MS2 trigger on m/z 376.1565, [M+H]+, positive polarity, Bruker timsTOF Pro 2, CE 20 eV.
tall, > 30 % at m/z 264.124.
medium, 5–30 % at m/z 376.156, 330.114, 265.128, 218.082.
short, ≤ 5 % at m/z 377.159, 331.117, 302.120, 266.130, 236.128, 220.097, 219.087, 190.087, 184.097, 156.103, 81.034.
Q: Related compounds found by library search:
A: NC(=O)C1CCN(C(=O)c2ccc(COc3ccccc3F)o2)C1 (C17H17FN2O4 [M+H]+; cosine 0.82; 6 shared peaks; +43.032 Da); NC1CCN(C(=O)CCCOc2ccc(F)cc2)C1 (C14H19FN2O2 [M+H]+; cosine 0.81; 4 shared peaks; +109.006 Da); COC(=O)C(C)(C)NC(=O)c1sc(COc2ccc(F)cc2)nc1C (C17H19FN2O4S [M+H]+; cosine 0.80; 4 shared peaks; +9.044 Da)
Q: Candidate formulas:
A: C20H22FNO5 (+2.7 ppm), C11H27FN5O4PS (-3.5 ppm), C10H24Cl2FN9O (+7.3 ppm), C10H26FN7O3S2 (-8.1 ppm); 90 CHNOPSFCl formulas within 10 ppm
Q: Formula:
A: C20H22FNO5
Q: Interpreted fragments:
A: 330.114 C18H17FNO4+; 236.128 C13H18NO3+; 218.082 C12H12NO3+; 184.097 C9H14NO3+; 156.103 C8H14NO2+; 81.034 C5H5O+
Q: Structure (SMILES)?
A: O=C(c1ccc(COc2ccc(F)cc2)o1)N1CCCC(C(=O)OCC)C1
